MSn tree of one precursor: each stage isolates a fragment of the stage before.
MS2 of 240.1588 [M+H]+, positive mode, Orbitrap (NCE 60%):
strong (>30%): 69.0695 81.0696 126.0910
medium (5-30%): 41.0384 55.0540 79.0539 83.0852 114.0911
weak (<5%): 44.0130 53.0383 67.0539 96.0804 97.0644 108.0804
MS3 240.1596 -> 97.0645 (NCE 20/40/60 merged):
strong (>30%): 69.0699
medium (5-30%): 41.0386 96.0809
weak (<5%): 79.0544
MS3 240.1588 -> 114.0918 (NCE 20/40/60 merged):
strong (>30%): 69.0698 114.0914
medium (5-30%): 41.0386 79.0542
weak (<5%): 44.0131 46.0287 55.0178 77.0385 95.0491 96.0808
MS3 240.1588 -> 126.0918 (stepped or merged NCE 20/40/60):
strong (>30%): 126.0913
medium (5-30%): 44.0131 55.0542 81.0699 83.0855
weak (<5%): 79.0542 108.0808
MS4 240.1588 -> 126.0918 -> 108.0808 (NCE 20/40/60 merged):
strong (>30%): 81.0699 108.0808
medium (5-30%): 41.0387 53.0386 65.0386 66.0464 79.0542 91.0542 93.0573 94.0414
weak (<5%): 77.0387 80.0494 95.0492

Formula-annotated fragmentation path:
C13H22NO3+ -(C7H13NO2)-> C6H9O+
C13H22NO3+ -(C7H10O2)-> C6H12NO+
C13H22NO3+ -(C6H10O2)-> C7H12NO+ -(H2O)-> C7H10N+
FORMULA: C13H21NO3
NAME: 4-cyclopentaneamidocyclohexane-1-carboxylic acid
SMILES: O=C(O)C1CCC(NC(=O)C2CCCC2)CC1
